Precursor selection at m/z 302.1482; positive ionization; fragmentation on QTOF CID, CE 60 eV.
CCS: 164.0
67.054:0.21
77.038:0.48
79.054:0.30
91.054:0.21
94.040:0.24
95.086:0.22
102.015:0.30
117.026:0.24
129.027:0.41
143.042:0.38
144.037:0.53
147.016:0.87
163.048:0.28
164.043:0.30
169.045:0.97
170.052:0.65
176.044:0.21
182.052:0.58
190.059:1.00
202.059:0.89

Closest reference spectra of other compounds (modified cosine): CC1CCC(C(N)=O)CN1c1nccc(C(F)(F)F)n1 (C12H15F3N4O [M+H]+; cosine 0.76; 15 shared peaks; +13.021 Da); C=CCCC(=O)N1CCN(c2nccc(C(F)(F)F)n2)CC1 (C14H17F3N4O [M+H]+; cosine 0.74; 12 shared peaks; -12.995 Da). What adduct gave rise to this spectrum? [M+H]+. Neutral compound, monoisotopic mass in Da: 301.1402. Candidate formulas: C11H19F4N3O2 (-1.4 ppm), C14H18F3N3O (+2.4 ppm), C9H19N9OS (-8.0 ppm), C9H21F2N5O2S (+8.4 ppm); 30 CHNOPSFCl formulas within 10 ppm. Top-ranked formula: C14H18F3N3O. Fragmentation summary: 202.059 C8H7F3N3+, 190.059 C7H7F3N3+, 182.052 C8H6F2N3+, 170.052 C7H6F2N3+, 164.043 C5H5F3N3+, 147.016 C5H2F3N2+, 144.037 C5H4F2N3+, 77.038 C6H5+. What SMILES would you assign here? C1CCC2(C1)CC(Nc1nccc(C(F)(F)F)n1)CCO2.
